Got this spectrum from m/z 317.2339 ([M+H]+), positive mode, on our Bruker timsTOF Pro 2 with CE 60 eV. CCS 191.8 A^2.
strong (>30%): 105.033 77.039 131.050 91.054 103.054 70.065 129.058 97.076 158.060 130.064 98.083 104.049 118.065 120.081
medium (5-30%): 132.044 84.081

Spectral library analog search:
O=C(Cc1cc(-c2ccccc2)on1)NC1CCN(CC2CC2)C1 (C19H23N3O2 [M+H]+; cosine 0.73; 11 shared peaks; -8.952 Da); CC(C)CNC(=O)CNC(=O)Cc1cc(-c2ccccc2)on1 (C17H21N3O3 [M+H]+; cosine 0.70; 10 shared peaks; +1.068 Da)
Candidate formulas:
C18H28N4O (+1.0 ppm), C15H29FN4O2 (-2.6 ppm), C17H32O5 (+5.2 ppm); 11 CHNOPSFCl formulas within 10 ppm
Predicted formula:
C18H28N4O
Write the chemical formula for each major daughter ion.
131.050 C9H7O+; 129.058 C9H7N+; 105.033 C7H5O+; 103.054 C8H7+; 97.076 C5H9N2+; 91.054 C7H7+; 77.039 C6H5+; 70.065 C4H8N+
Functional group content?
amide; primary amine; tertiary amine; benzene ring; piperazine; pyrrolidine
Suggested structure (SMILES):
CN1CCN(Cc2ccc(C(=O)N3CCCC3CN)cc2)CC1
